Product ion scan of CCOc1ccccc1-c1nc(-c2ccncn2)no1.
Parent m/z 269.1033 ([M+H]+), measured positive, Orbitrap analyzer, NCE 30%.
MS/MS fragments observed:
M/Z	INTENSITY	label
121.028	100.0
121.064	35.6	C8H9O+
122.035	6.2
131.049	5.3
149.059	19.3
198.066	3.3
241.072	57.2	C12H9N4O2+
269.103	21.8	C14H13N4O2+
